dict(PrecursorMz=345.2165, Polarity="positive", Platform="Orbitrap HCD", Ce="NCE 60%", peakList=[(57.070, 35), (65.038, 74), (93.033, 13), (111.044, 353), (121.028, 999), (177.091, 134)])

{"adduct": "[M+H]+", "formula": "C20H28N2O3", "fragments": "177.091 C11H13O2+; 121.028 C7H5O2+; 65.038 C5H5+", "groups": "amide; lactam; benzene ring; piperidine", "smiles": "CC(C)COc1cccc(C(=O)N2CCCCC2C2CNC(=O)C2)c1"}
